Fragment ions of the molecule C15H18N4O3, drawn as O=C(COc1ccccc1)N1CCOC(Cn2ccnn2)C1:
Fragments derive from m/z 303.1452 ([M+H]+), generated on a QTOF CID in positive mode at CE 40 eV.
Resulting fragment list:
mz,Int.,label
77.039,100,C6H5+
79.055,26,C6H7+
80.050,5,C5H6N+
82.065,2,C5H8N+
84.045,8,C4H6NO+
84.082,3,C5H10N+
85.053,5,
86.060,13,C4H8NO+
98.060,9,C5H8NO+
99.068,9,
103.054,3,
105.071,15,
107.050,63,C7H7O+
111.069,3,
112.052,3,C4H6N3O+
112.077,15,C6H10NO+
133.066,4,
141.080,4,
178.087,2,C10H12NO2+
